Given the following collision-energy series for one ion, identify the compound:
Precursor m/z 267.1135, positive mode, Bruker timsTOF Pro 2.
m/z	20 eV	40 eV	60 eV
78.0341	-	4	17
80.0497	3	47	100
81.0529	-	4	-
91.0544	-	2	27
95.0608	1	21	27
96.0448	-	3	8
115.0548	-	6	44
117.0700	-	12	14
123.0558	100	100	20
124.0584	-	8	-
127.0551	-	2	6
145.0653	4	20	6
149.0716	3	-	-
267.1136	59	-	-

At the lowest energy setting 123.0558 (C6H7N2O+) is the base peak; at the highest, 80.0497 (C5H6N+) is.
Precursor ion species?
[M+H]+
Peak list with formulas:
145.0653 C10H9O+, 123.0558 C6H7N2O+, 117.0700 C9H9+, 115.0548 C9H7+, 95.0608 C5H7N2+, 91.0544 C7H7+, 80.0497 C5H6N+, 78.0341 C5H4N+
Which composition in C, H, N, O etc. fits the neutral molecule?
C16H14N2O2
Identify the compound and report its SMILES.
CC(NC(=O)c1ccncc1)c1cc2ccccc2o1
